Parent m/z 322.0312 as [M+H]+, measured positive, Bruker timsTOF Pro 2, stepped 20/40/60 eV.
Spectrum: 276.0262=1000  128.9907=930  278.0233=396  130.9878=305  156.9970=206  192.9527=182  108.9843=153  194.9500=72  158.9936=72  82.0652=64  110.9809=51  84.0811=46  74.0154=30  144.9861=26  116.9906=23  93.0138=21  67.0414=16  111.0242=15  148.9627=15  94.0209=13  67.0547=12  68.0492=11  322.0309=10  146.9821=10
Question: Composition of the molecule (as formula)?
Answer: C12H13ClFNO4S
Question: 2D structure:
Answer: CC1CCC(C(=O)O)N1S(=O)(=O)c1cc(F)ccc1Cl
